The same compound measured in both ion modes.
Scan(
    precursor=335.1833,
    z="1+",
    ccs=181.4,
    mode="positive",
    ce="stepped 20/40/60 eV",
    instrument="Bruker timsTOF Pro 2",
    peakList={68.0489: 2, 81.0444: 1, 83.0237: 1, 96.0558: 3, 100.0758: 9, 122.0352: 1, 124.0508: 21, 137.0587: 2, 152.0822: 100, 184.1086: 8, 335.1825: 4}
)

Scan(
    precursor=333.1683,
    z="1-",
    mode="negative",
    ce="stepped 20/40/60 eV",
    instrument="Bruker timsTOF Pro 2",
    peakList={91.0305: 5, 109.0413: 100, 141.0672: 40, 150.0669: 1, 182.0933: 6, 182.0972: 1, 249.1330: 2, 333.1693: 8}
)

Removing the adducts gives 334.1760 from 335.1833 as [M+H]+, 334.1756 from 333.1683 as [M-H]-.
Question: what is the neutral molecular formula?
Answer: C15H22N6O3
Question: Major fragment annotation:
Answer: from the [M+H]+ precursor, 184.1086 C8H14N3O2+; 152.0822 C7H10N3O+; 124.0508 C5H6N3O+; 100.0758 C5H10NO+; 96.0558 C4H6N3+
Question: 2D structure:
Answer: CCc1cc(NC(=O)N2CC(OC)CC2c2nc(C)no2)n(C)n1
